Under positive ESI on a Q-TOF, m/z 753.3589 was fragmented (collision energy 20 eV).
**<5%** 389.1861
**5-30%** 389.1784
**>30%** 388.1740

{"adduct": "[2M+Na]+", "formula": "C20H23N5O2", "fragments": "388.1740 C20H23N5NaO2+"}
